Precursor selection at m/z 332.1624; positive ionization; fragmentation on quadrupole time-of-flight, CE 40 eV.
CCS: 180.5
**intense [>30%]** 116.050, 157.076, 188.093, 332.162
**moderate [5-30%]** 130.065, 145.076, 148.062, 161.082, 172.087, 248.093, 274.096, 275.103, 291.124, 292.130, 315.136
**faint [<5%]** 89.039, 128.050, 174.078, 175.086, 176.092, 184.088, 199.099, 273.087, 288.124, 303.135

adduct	[M+H]+
neutral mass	331.1545
formula	C18H17N7
fragments	315.136 C18H15N6+; 291.124 C15H13N7+; 188.093 C9H10N5+; 157.076 C10H9N2+; 145.076 C9H9N2+
smiles	Cc1nc(CNc2ncnc3c2ncn3C2CC2)nc2ccccc12
